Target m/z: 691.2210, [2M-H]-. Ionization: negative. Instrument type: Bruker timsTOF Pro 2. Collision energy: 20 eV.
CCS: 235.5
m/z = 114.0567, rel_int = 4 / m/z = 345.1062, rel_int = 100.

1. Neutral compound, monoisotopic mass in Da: 346.1140
2. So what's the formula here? C15H17F3N2O4
3. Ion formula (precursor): C30H33F6N4O8-
4. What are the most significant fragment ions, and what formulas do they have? 345.1062 C15H16F3N2O4-; 114.0567 C5H8NO2-
5. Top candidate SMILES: O=C(O)C1CCN(C(=O)NCc2ccccc2OCC(F)(F)F)C1
